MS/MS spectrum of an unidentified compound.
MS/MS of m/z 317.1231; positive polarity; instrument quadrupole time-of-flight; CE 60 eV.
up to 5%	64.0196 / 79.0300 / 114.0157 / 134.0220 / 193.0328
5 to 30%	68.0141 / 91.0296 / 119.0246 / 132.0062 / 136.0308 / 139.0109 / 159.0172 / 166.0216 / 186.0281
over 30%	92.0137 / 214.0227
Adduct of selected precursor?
[M+H]+
Elemental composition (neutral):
C13H15F3N4O2
RDB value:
7
Present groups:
amide, alcohol, imidazole, trifluoromethyl
What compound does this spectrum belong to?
N-[(2S)-1-hydroxy-3-methylbutan-2-yl]-3-(trifluoromethyl)imidazo[1,5-a]pyrazine-1-carboxamide
SMILES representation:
CC(C)C(CO)NC(=O)c1nc(C(F)(F)F)n2ccncc12
